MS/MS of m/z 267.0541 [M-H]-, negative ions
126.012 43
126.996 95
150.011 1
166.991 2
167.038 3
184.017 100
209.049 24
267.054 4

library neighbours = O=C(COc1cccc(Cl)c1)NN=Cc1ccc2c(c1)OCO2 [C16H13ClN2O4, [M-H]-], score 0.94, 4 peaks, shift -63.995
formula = C12H13ClN2O3
fragments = 209.049 C10H10ClN2O-, 184.017 C8H7ClNO2-, 126.996 C6H4ClO-
smiles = O=C1CC(NC(=O)COc2ccc(Cl)cc2)CN1
instrument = Bruker timsTOF Pro 2
collision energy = 20 eV
ccs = 161.8
